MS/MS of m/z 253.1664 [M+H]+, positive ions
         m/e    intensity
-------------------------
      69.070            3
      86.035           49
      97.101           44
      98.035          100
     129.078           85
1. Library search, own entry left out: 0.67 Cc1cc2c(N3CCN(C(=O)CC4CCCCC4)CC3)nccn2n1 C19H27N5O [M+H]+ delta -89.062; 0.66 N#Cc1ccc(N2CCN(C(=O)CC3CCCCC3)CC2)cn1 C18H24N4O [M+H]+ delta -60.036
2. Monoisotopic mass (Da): 252.1586
3. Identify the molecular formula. C12H20N4O2
4. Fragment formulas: 129.078 C4H9N4O+, 98.035 C3H4N3O+, 86.035 C2H4N3O+
5. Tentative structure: c1(CN(C)C(=O)C2CCC(C)CC2)n[nH]c(=O)[nH]1
6. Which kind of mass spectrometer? Bruker timsTOF Pro 2
7. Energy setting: 40 eV
8. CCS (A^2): 161.5
